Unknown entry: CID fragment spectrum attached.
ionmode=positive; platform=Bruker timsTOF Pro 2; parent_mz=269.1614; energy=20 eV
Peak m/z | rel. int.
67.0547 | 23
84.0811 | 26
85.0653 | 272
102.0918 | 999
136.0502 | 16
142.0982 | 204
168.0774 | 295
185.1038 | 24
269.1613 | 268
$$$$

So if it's [M+H]+, the molecule itself is 269.1614 - 1.0073 = 268.1541 Da.
10 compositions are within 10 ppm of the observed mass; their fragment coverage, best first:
C12H20N4O3 +2.2 ppm, 100%
C10H25N2O4P -4.0 ppm, 99%
C10H22F2N4S +3.0 ppm, 88%
C7H21ClN8O +5.4 ppm, 87%
Result: C12H20N4O3 (+2.2 ppm, RDBE 5). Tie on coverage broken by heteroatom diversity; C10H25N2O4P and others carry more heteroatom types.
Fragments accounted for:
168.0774 C7H10N3O2+, loss of C5H11NO
142.0982 C6H12N3O+, loss of C6H9NO2
102.0918 C5H12NO+, loss of C7H9N3O2
85.0653 C5H9O+, loss of C7H12N4O2
In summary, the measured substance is COCCn1cc(NC(=O)NCC2CCCO2)cn1, of composition C12H20N4O3.
